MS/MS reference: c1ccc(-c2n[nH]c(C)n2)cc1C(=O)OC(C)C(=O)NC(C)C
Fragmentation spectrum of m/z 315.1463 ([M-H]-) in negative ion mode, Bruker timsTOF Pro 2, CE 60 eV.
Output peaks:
>30%	157.0645; 158.0718 [C9H8N3-]
5-30%	142.0415 [C8H4N3-]
<5%	114.0327; 183.0670
CCS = 179.7
